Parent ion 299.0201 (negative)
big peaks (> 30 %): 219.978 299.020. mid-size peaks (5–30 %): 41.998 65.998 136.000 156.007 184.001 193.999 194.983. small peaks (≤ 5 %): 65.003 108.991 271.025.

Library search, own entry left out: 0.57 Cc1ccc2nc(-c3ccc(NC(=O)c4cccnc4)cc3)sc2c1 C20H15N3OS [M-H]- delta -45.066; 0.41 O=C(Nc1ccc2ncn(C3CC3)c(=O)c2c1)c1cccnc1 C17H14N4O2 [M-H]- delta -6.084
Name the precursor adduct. [M-H]-
What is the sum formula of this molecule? C13H8ClF3N2O
Product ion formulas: 271.025 C12H7ClF3N2-, 219.978 C8H2ClF3NO-, 193.999 C7H4ClF3N-, 184.001 C8HF3NO-, 156.007 C7HF3N-, 41.998 CNO-
Which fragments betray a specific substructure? 41.998 = cyanate
Structure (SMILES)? FC(F)(F)c1ccc(Cl)cc1NC(=O)c1ccncc1
Which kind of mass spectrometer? Orbitrap ID-X, MSn scans merged into one pseudo-MS2
Which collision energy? NCE 20/40/45/60 merged
